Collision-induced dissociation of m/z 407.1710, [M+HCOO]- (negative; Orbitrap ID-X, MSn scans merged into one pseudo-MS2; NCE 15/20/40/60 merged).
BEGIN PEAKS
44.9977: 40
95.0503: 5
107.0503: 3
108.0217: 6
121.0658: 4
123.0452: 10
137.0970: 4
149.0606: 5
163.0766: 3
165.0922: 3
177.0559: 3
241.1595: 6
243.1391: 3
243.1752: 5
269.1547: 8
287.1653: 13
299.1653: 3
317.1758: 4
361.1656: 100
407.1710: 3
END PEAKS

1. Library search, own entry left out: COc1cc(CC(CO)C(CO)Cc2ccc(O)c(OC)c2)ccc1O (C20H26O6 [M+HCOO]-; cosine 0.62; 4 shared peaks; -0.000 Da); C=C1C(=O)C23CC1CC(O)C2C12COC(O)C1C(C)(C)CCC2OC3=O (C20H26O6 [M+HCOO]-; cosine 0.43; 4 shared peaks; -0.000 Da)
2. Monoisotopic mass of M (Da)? 362.1729
3. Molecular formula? C20H26O6
4. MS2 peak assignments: 361.1656 C20H25O6-, 287.1653 C18H23O3-, 269.1547 C18H21O2-, 241.1595 C17H21O-, 149.0606 C9H9O2-, 123.0452 C7H7O2-, 108.0217 C6H4O2-, 44.9977 CHO2-
5. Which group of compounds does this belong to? Lipids and lipid-like molecules > Prenol lipids
6. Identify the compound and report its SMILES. C=C1C(=O)C23C(=O)OC4CCC(C)(C)C5C(O)OCC45C2CCC1C3O
7. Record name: Enmein, 13-deoxy-19-hydroxy-, (19R)-
